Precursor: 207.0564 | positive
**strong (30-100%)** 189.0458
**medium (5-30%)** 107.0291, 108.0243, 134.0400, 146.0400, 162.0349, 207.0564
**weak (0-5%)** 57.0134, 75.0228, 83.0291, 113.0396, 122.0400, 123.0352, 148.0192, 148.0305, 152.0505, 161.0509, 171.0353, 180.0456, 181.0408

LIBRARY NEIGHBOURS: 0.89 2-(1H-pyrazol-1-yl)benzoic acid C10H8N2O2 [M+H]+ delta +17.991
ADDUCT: [M+H]+
FORMULA: C10H7FN2O2
NAME: 5-FLUORO-2-(1H-PYRAZOL-1-YL)BENZOIC ACID
SMILES: O=C(O)c1cc(F)ccc1-n1cccn1
INSTRUMENT: Orbitrap ID-X, MSn scans merged into one pseudo-MS2
COLLISION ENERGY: NCE 15/20/40/60 merged
